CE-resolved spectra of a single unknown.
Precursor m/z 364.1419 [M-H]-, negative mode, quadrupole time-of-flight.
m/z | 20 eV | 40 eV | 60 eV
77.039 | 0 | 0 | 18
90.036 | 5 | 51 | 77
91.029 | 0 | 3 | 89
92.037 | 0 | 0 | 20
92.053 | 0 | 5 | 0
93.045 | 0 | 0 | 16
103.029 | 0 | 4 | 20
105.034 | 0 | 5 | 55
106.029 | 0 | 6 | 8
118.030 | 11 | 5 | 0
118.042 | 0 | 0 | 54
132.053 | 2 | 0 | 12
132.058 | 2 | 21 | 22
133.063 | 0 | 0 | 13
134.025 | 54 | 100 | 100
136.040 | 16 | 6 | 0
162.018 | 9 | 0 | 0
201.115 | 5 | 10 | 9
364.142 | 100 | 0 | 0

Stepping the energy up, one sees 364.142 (C19H18N5O3-) lose its lead to 134.025 (C7H4NO2-).
1. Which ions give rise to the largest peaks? 136.040 C7H6NO2-; 134.025 C7H4NO2-; 132.058 C7H6N3-; 118.042 C6H4N3-; 118.030 C7H4NO-; 105.034 C7H5O-; 103.029 C6H3N2-; 90.036 C6H4N-
2. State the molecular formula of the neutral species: C19H19N5O3
3. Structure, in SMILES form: O=C(Cc1ccccc1[N+](=O)[O-])N1CCCC(c2nnc3ccccn23)C1
4. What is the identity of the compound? 2-(2-nitrophenyl)-1-(3-{[1,2,4]triazolo[4,3-a]pyridin-3-yl}piperidin-1-yl)ethan-1-one
